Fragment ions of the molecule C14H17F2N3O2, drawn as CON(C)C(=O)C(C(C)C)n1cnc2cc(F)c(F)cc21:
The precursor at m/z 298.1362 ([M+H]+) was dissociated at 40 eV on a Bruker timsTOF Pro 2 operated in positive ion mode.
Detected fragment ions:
83.049:14[C5H7O+] 88.076:4 98.060:3[C5H8NO+] 102.092:13[C5H12NO+] 128.031:4 154.034:13[C7H4F2N2+] 155.042:100[C7H5F2N2+] 167.042:12[C8H5F2N2+] 168.050:32[C8H6F2N2+] 195.037:7[C9H5F2N2O+] 195.074:91[C10H9F2N2+] 209.089:9[C11H11F2N2+]
Collision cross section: 163.4
